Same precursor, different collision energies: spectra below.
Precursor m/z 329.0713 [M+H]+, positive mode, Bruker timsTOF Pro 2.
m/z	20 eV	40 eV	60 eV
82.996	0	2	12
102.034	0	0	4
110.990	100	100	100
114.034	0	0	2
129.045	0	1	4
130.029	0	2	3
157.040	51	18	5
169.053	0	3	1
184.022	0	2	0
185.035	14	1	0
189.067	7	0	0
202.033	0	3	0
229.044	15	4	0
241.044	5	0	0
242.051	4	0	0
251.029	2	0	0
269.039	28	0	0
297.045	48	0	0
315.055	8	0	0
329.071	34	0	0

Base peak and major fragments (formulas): 297.045 C14H9N4O2S+, 185.035 C10H5N2O2+, 157.040 C9H5N2O+, 110.990 C5H3OS+, 82.996 C4H3S+. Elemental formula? C15H12N4O3S. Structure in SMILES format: c1c(NC(=O)c2cccs2)cccc1-n1cc(C(=O)OC)nn1.
